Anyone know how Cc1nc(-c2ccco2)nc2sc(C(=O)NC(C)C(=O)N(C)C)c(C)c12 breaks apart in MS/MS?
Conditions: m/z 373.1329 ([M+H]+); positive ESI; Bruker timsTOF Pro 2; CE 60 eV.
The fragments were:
- major (over 30%): 229.0437
- moderate (5 to 30%): 257.0396 201.0490 136.0223 94.9954
- minor (up to 5%): 200.0412 197.0719 169.0766 168.0695 109.0111
CCS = 194.7
